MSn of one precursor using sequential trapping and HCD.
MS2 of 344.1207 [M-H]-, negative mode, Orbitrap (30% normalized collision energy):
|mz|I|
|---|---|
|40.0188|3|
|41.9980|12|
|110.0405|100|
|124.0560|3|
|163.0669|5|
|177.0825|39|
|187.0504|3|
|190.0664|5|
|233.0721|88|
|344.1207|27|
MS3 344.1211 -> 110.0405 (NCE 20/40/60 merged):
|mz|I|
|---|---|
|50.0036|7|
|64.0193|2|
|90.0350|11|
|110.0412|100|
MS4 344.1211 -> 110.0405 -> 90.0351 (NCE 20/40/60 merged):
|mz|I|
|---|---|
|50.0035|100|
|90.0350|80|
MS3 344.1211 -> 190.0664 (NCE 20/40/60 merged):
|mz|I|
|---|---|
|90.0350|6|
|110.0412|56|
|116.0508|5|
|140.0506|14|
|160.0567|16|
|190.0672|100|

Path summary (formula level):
C18H16F2N3O2- -(C12H11FN2O2)-> C6H5FN- -(FH)-> C6H4N-
formula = C18H17F2N3O2
smiles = Cc1cc(N2CCC(NC(=O)Nc3ccc(F)cc3)C2=O)ccc1F
name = 3-[1-(4-FLUORO-3-METHYLPHENYL)-2-OXOPYRROLIDIN-3-YL]-1-(4-FLUOROPHENYL)UREA
